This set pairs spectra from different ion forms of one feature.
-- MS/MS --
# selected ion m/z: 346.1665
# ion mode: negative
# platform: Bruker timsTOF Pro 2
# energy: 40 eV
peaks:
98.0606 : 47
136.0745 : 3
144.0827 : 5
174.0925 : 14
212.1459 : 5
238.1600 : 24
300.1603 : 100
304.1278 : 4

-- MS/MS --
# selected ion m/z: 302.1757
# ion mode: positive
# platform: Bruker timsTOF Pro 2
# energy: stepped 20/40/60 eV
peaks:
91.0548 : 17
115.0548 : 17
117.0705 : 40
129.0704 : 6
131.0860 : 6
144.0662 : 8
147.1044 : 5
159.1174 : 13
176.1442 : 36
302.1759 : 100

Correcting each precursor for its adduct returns 301.1683 from 346.1665 as [M+HCOO]-; 301.1684 from 302.1757 as [M+H]+.
{"formula": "C18H23NO3", "fragments": "from the [M+HCOO]- precursor, 300.1603 C18H22NO3-; 238.1600 C17H20N-; 174.0925 C11H12NO-; 144.0827 C10H10N-; 98.0606 C5H8NO-", "smiles": "CC(C)(c1ccccc1)C1(NC(=O)CC2COC(=O)C2)CC1"}
